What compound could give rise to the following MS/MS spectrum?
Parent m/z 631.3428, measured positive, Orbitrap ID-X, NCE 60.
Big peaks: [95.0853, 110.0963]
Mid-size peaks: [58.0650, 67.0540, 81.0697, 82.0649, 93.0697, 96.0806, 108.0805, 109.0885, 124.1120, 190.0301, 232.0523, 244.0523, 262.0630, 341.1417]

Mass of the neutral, [M+H]+ basis: 631.3428 - 1.0073 = 630.3355 Da
222 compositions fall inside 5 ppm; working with C32H47FN6O4S (-1.3 ppm; RDBE 12).
Diagnostic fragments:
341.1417 C18H18FN4O2+, loss of C14H30N2O2S
110.0963 C7H12N+, loss of C25H36FN5O4S
96.0806 C6H10N+, loss of C26H38FN5O4S
95.0853 C7H11+, loss of C25H37FN6O4S
67.0540 C5H7+, loss of C27H41FN6O4S
Substructures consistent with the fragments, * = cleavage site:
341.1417 *C(=O)c1cc(F)ccc1Oc1cncnc1N1CC2(CCN(*)CC2)C1
110.0963 *CC1CCC(N*)CC1
96.0806 *NC1CCC(*)CC1
95.0853 *CC1CCC(*)CC1
Spectrum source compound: CCN(C(=O)c1cc(F)ccc1Oc1cncnc1N1CC2(CCN(CC3CCC(NS(=O)(=O)CC)CC3)CC2)C1)C(C)C, C32H47FN6O4S.
Any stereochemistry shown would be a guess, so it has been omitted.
